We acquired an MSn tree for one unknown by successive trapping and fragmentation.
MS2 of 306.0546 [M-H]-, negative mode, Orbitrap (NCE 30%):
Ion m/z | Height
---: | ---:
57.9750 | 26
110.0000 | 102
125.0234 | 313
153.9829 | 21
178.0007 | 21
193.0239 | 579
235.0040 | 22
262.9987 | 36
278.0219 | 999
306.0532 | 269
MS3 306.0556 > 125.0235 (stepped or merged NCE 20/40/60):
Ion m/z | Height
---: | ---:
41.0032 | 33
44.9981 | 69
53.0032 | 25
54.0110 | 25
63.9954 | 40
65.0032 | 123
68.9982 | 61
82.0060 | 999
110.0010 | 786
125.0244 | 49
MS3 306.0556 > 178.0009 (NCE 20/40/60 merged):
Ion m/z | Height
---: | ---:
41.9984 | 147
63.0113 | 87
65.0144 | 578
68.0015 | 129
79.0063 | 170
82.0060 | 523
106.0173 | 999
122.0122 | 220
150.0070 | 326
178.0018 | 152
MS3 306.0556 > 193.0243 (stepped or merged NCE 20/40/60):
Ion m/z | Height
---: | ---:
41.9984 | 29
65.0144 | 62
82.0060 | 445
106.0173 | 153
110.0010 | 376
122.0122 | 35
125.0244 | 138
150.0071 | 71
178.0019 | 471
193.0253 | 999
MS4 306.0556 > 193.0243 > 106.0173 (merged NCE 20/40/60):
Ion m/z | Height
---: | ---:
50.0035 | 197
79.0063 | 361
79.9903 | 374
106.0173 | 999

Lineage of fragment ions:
C13H12N3O4S- -(C7H7N3OS)-> C6H5O3-
formula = C13H13N3O4S
smiles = COc1coc(C(=O)Nc2nnc(C3CCC3)s2)cc1=O
